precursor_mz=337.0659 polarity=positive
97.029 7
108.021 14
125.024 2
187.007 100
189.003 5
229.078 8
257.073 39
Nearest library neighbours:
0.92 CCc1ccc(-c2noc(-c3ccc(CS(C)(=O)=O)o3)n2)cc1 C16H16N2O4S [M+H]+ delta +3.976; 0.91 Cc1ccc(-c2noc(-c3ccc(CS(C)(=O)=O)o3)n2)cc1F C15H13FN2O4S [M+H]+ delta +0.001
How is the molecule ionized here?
[M+H]+
Molecular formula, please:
C15H13FN2O4S
Report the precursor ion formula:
C15H14FN2O4S+
Molecular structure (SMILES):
Cc1cc(-c2noc(-c3ccc(CS(C)(=O)=O)o3)n2)ccc1F
Which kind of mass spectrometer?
Bruker timsTOF Pro 2
Energy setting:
20 eV
Collision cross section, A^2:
177.2
